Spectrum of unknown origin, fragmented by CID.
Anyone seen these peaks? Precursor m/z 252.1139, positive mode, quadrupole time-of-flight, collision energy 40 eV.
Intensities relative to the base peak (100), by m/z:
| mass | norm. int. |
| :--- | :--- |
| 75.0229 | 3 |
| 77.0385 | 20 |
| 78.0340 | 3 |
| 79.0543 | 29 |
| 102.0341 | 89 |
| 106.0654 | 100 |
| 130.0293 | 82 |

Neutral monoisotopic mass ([M+H]+): 252.1139 - 1.0073 = 251.1066 Da
Formula: C15H13N3O, +3.0 ppm, RDBE 11 (one of 12 candidates at 10 ppm).
Product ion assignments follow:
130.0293 C8H4NO+, loss of C7H10N2
106.0654 C7H8N+, loss of C8H6N2O
102.0341 C7H4N+, loss of C8H10N2O
79.0543 C6H7+, loss of C9H7N3O
77.0385 C6H5+, loss of C9H9N3O; phenyl
The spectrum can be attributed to 3-cyano-N-[(3-methylpyridin-2-yl)methyl]benzamide, C15H13N3O, Cc1cccnc1CNC(=O)c1cccc(C#N)c1.
